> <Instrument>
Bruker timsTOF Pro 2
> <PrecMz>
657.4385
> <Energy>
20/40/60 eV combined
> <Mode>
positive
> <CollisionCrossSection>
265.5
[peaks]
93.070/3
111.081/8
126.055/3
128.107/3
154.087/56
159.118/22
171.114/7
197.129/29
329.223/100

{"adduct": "[2M+H]+", "formula": "C20H28N2O2", "precursor_ion": "C40H57N4O4+", "fragments": "329.223 C20H29N2O2+, 197.129 C10H17N2O2+, 159.118 C12H15+, 154.087 C8H12NO2+, 111.081 C7H11O+", "smiles": "Cc1cccc(C2CC2C(C)NC(=O)N2CCC3(CCOC3)C2)c1"}
